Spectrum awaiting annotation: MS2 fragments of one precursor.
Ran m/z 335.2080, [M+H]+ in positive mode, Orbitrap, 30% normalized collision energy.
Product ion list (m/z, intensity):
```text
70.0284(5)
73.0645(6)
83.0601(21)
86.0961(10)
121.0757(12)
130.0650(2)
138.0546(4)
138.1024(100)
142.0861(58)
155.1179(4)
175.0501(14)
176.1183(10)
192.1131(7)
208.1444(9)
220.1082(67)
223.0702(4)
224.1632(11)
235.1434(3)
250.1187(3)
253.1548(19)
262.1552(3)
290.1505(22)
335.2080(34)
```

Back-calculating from [M+H]+, 335.2080 - 1.0073 yields a neutral mass of 334.2007 Da.
At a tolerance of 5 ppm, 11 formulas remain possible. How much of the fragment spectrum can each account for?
C17H26N4O3 +0.7 ppm, 99%
C15H28F2N4S +1.3 ppm, 65%
C10H26N10OS -1.4 ppm, 73%
C12H27ClN8O +3.3 ppm, 69%
The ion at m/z 208.1444 discriminates the candidates: C17H26N4O3 gives C11H18N3O+, while C10H26N10OS offers no subformula.
Final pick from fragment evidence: C17H26N4O3, at +0.7 ppm, RDBE 7.
Observed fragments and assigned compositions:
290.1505 C15H20N3O3+, loss of dimethylamine or ethylamine (C2H7N)
220.1082 C11H14N3O2+, loss of C6H13NO
142.0861 C7H12NO2+, loss of C10H15N3O
138.1024 C7H12N3+, loss of C10H15NO3
83.0601 C4H7N2+, loss of C13H20N2O3
Q: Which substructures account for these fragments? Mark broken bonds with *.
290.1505 *C(=O)CC(C(=O)N1CCOC(C)(C)C1)C(*)c1nccn1C
220.1082 *C(=O)C1CC(=O)N(CC)C1c1nccn1C
142.0861 *C(=O)N1CCOC(C)(C)C1
138.1024 *C(c1nccn1C)N(*)CC
Verdict: CCN1C(=O)CC(C(=O)N2CCOC(C)(C)C2)C1c1nccn1C (formula C17H26N4O3).
